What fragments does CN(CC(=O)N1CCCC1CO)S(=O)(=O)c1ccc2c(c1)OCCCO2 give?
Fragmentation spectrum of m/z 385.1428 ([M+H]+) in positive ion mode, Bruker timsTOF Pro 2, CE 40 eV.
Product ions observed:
large (30-100%): m/z 149.0606 [C9H9O2+]; 213.0228 [C9H9O4S+]
medium (5-30%): m/z 84.0810 [C5H10N+]; 107.0131 [C6H3O2+]; 112.0764 [C6H10NO+]; 165.0553; 177.0665; 215.0203
CCS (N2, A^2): 190.5
